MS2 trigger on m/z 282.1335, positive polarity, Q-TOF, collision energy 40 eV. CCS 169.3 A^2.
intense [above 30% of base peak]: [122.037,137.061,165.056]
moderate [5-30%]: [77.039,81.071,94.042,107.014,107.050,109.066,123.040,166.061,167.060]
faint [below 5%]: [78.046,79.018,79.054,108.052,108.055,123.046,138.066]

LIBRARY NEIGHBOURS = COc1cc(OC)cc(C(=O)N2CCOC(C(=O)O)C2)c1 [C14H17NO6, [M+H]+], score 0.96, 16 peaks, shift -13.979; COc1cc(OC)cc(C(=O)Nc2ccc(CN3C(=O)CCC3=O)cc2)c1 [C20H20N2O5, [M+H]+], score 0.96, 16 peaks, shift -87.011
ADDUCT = [M+H]+
CANDIDATE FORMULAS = C14H19NO5 (-0.4 ppm), C10H15F4N5 (-0.5 ppm), C9H20ClN5O3 (+2.7 ppm), C15H15N5O (-5.1 ppm); 17 CHNOPSFCl formulas within 10 ppm
FORMULA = C14H19NO5
FRAGMENTS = 165.056 C9H9O3+; 137.061 C8H9O2+; 122.037 C7H6O2+; 107.050 C7H7O+; 77.039 C6H5+
DIAGNOSTIC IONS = 77.039 = phenyl
GROUPS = ester, amide, methoxy, benzene ring
SMILES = C(NC(=O)c1cc(OC)cc(OC)c1)C(=O)OCCC
